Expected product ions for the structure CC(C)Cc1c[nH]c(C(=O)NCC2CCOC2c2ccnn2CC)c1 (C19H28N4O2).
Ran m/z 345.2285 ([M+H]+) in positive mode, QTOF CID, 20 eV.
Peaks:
150.092 218 C9H12NO+
167.119 999 C9H15N2O+
179.119 453 C10H15N2O+
196.145 74 C10H18N3O+
249.161 27 C14H21N2O2+
345.230 169 C19H29N4O2+
CCS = 189.0
